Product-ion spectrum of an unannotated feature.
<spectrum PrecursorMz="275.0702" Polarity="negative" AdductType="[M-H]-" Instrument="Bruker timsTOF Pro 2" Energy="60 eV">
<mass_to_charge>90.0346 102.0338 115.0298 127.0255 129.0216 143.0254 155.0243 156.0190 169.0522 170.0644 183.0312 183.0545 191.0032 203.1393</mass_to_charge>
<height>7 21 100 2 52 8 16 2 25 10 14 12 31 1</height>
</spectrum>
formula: C13H13ClN4O
smiles: [nH]1nc(-c2ccc(NC(=O)C3CC3)cc2Cl)nc1C
name: N-[3-chloro-4-(5-methyl-1H-1,2,4-triazol-3-yl)phenyl]cyclopropanecarboxamide
